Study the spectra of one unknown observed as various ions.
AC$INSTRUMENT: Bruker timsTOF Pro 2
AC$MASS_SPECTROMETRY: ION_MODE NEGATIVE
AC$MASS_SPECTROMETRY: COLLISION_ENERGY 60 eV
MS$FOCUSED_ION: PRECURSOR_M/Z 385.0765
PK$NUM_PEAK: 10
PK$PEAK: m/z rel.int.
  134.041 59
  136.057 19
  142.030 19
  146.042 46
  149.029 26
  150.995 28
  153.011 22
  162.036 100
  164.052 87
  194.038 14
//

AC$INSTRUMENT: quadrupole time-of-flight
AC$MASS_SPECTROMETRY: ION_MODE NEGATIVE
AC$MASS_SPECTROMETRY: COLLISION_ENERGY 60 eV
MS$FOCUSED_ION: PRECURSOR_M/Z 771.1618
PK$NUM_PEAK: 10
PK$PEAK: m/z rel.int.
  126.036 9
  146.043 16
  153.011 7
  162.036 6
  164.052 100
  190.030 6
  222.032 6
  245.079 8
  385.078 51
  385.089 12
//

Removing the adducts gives 386.0838 from 385.0765 as [M-H]-; 386.0845 from 771.1618 as [2M-H]-.
Q: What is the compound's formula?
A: C20H16ClFN2O3
Q: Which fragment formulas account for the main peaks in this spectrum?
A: from the [2M-H]- precursor, 164.052 C9H7FNO-; 162.036 C9H5FNO-
Q: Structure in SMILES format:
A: CC(NC(=O)C1CC(=O)Nc2cc(F)ccc21)c1cc2cc(Cl)ccc2o1
